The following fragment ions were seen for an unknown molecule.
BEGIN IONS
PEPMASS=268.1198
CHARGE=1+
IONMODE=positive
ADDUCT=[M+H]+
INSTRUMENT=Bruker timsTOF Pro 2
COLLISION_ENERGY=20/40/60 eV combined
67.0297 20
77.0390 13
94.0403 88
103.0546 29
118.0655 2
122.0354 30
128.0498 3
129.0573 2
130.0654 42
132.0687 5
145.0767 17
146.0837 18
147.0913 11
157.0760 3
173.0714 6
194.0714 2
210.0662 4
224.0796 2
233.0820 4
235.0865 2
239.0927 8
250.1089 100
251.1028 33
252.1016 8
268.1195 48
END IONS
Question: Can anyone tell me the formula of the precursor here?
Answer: C14H14N5O+
Question: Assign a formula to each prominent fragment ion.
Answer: 250.1089 C14H12N5+, 130.0654 C9H8N+, 94.0403 C4H4N3+
Question: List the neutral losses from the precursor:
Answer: H2O (water) to 250.1089
Question: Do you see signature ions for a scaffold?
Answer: 77.0390 = phenyl
Question: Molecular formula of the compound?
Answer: C14H13N5O
Question: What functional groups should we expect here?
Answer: amide; benzene ring; indole
Question: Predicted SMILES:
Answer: Cc1cc2cc(NC(=O)c3nccnc3N)ccc2[nH]1
